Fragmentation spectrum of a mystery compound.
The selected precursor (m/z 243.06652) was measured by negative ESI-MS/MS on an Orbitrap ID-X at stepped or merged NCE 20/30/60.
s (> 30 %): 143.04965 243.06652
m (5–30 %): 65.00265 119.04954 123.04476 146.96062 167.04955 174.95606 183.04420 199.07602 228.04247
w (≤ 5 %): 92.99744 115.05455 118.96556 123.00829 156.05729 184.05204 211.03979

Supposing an [M-H]- ion, M works out to 243.06652 + 1.0073 = 244.0738 Da.
At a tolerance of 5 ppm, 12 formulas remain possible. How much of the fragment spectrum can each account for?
C6H14ClFN4O3 -0.2 ppm, 78%
C14H12O4 +1.0 ppm, 90%
C12H14F2OS +1.9 ppm, 56%
C7H18ClN2O3P -2.3 ppm, 62%
C9H13ClN4O2 +4.5 ppm, 68%
Formula C14H12O4 matches the most product ion signal (+1.0 ppm, 9 rings plus double bonds).
Fragment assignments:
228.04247 C13H8O4-, loss of a methyl radical (CH3)
199.07602 C13H11O2-, loss of CO2
183.04420 C12H7O2-, loss of C2H4O2
167.04955 C12H7O-, loss of C2H4O3
123.04476 C7H7O2-, loss of C7H4O2
119.04954 C8H7O-, loss of C6H4O3
65.00265 C4HO-, loss of C10H10O3
Pathway/superclass/class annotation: Shikimates and Phenylpropanoids > Styrylpyrones > Kavalactones and derivatives
Q: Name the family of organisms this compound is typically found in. Zingiberaceae
The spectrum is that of 6-[2-(4-Hydroxyphenyl)ethenyl]-4-methoxypyran-2-one, C14H12O4, SMILES COc1cc(C=Cc2ccc(O)cc2)oc(=O)c1.
